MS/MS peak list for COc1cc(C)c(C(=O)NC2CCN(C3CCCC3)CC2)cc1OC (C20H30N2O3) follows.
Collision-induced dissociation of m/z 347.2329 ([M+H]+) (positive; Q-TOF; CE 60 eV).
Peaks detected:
5-30%:
78.047 91.055 107.050 108.057
30-100%:
121.029 136.053 151.076 179.071
